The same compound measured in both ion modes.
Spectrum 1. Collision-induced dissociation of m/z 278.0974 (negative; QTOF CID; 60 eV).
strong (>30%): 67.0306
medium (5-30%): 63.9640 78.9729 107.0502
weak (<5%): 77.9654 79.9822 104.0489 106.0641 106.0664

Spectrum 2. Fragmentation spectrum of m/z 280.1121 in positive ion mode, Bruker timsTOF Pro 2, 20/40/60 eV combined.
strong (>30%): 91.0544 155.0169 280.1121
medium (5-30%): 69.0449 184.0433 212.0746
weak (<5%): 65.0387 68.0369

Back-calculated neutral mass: 279.1047 from 278.0974 as [M-H]-, 279.1048 from 280.1121 as [M+H]+.
formula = C13H17N3O2S
fragments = from the [M-H]- precursor, 79.9822 H2NO2S-, 78.9729 HNO2S-, 67.0306 C3H3N2-, 63.9640 O2S-
smiles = Cc1ccc(S(=O)(=O)NCCCn2ccnc2)cc1
